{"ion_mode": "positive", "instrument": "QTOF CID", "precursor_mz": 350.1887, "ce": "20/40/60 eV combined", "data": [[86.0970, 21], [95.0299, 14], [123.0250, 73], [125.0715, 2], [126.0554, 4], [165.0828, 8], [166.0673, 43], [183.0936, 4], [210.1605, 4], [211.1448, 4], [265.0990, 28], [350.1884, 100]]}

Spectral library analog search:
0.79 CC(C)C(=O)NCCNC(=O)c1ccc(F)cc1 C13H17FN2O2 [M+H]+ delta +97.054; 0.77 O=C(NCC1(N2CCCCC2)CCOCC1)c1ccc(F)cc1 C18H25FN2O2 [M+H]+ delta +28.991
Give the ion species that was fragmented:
[M+H]+
State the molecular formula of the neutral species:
C18H24FN3O3
Exercise: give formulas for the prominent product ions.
265.0990 C13H14FN2O3+, 166.0673 C9H9FNO+, 123.0250 C7H4FO+, 95.0299 C6H4F+, 86.0970 C5H12N+
Output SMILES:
c1(C(=O)NCCNC(=O)C2CC(=O)N(CC(C)C)C2)ccccc1F
Title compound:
2-fluoro-N-(2-{[1-(2-methylpropyl)-5-oxopyrrolidin-3-yl]formamido}ethyl)benzamide
